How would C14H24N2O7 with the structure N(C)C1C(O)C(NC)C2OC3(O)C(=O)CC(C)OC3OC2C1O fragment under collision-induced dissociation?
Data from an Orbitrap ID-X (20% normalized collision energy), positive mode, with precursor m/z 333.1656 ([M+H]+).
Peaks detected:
(57.0695 0.024) (C4H9+),(71.0850 0.024) (C5H11+),(98.0595 0.095) (C5H8NO+),(100.0751 0.026) (C5H10NO+),(116.0701 0.140) (C5H10NO2+),(140.0702 0.072) (C7H10NO2+),(158.0806 0.147) (C7H12NO3+),(189.1229 0.065) (C8H17N2O3+),(302.1234 0.025) (C13H20NO7+),(315.1551 0.042) (C14H23N2O6+),(333.1653 1.000) (C14H25N2O7+)
